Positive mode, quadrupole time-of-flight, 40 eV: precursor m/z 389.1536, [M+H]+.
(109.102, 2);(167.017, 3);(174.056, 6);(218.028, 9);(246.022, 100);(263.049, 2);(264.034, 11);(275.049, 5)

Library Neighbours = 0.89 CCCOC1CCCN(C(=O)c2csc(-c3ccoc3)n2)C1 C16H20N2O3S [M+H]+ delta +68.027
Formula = C20H24N2O4S
Name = 1-[2-(2,3-dihydro-1,4-benzodioxin-6-yl)-1,3-thiazole-4-carbonyl]-4-propylpiperidin-4-ol
Smiles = CCCC1(O)CCN(C(=O)c2csc(-c3ccc4c(c3)OCCO4)n2)CC1
